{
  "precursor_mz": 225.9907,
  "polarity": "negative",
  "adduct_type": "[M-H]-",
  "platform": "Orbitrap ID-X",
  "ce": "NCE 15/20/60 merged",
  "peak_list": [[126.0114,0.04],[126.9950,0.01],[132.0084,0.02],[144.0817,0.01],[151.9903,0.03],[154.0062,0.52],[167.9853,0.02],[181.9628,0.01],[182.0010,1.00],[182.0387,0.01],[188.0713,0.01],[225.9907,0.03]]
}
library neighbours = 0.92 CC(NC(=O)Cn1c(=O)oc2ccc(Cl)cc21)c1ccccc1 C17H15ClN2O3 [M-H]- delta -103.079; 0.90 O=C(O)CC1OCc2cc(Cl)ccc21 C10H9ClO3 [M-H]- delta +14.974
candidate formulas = C7H2FN3O5 (+0.6 ppm), C7H8ClF2NOS (-1.5 ppm), C9H6ClNO4 (-2.5 ppm), C10H7ClFNS (+3.5 ppm); 8 CHNOPSFCl formulas within 5 ppm
formula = C9H6ClNO4
precursor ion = C9H5ClNO4-
fragments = 182.0010 C8H5ClNO2-, 154.0062 C7H5ClNO-, 126.0114 C6H5ClN-
neutral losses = CO2 (carbon dioxide) to 182.0010
smiles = O=C(O)Cn1c(=O)oc2ccc(Cl)cc21
name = (5-Chloro-2-oxo-benzooxazol-3-yl)-acetic acid
